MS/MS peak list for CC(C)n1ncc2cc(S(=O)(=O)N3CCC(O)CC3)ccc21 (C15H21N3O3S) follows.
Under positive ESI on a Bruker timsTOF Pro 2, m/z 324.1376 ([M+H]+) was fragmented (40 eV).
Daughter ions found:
Product m/z	abundance	ion
144.0692	1.000	C9H8N2+
159.0926	0.846	C10H11N2+
187.0988	0.293
175.0875	0.250
133.0403	0.185
223.0542	0.094	C10H11N2O2S+
117.0453	0.085	C7H5N2+
90.0348	0.046
84.0823	0.036	C5H10N+
100.0763	0.027	C5H10NO+
82.0660	0.020	C5H8N+
